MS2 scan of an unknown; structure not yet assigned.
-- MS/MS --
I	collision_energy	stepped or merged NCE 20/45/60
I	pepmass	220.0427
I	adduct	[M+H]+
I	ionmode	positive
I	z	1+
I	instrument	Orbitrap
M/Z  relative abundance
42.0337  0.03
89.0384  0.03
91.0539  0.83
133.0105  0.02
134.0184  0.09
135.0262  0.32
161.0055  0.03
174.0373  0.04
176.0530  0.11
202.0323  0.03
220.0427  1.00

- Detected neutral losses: H2O (water) to 202.0323; CO2 (carbon dioxide) to 176.0530; CH2O2 (formic acid (or H2O + CO)) to 174.0373
- Best-fit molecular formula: C11H9NO2S
- Identify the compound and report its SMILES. Cc1nc(-c2ccc(C(=O)O)cc2)cs1
